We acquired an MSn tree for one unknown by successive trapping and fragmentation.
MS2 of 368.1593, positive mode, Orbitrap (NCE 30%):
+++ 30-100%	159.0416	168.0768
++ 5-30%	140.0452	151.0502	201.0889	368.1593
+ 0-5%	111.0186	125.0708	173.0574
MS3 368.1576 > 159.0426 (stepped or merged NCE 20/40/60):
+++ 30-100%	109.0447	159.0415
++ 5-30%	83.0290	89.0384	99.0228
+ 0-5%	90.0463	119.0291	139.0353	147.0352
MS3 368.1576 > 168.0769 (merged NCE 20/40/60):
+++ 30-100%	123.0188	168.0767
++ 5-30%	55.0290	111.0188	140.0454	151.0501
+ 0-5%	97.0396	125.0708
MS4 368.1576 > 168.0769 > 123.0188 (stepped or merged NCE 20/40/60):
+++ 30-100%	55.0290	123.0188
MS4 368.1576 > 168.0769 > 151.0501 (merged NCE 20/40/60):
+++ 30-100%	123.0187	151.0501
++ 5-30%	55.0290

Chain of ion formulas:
C18H21F3N3O2+ -(C10H16F3O)-> C8H5N3O+
C18H21F3N3O2+ -(C11H11F3)-> C7H10N3O2+ -(C2H7N)-> C5H3N2O2+
C18H21F3N3O2+ -(C11H11F3)-> C7H10N3O2+ -(H3N)-> C7H7N2O2+
adduct	[M+H]+
formula	C18H20F3N3O2
smiles	CC(C)C(NC(=O)c1cnn2c1OCCC2)c1cccc(C(F)(F)F)c1
